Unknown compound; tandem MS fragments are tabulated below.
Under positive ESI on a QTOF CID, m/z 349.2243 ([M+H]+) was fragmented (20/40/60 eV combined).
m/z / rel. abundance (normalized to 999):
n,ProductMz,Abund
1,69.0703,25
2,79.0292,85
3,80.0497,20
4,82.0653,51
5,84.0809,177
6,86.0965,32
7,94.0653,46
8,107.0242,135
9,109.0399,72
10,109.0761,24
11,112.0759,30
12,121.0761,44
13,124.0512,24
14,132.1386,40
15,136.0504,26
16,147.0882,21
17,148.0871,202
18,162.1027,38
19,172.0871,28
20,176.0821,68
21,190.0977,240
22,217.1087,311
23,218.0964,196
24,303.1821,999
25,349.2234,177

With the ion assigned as [M+H]+, the free molecule has mass 349.2243 - 1.0073 = 348.2170.
Candidates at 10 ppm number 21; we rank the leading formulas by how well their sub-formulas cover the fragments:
C18H28N4O3 +2.5 ppm, 93%
C12H29N8O2P +5.5 ppm, 58%
C11H25FN10O2 +7.0 ppm, 58%
C11H28N10OS +0.6 ppm, 57%
We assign C18H28N4O3, which fits the MS/MS peaks best (+2.5 ppm; RDBE = 7).
Fragment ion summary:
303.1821 C16H23N4O2+, loss of ethanol (C2H6O)
217.1087 C11H13N4O+, loss of C7H16O2
190.0977 C10H12N3O+, loss of C8H17NO2
148.0871 C8H10N3+, loss of C10H19NO3
84.0809 C5H10N+, loss of C13H19N3O3; tetrahydropyridinium (piperidine type)
Matched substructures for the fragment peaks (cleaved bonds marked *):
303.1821 *CC(NC(=O)C1CCN(c2oc(C)nc2C#N)CC1)C(C)C
190.0977 *C1CCN(c2oc(C)nc2C#N)CC1
Correct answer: CCOCC(NC(=O)C1CCN(c2oc(C)nc2C#N)CC1)C(C)C with formula C18H28N4O3
